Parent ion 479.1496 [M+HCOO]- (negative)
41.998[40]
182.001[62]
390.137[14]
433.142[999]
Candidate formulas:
C12H25F6N4O4P (-0.8 ppm), C21H24ClFN4O3 (-1.6 ppm), C14H21ClF2N10O2 (+1.9 ppm); 108 CHNOPSFCl formulas within 5 ppm
Predicted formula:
C21H24ClFN4O3
Note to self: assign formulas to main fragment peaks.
182.001 C8H5ClNO2-; 41.998 CNO-
DBE:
11
Functional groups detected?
amide, tertiary amine, urea, benzene ring, piperazine, aryl fluoride, aryl chloride
Structure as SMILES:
CC1CN(Cc2ccc(F)cc2)CCN1C(=O)COc1ccc(Cl)cc1NC(N)=O
Which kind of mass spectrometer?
Orbitrap ID-X
Energy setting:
NCE 15
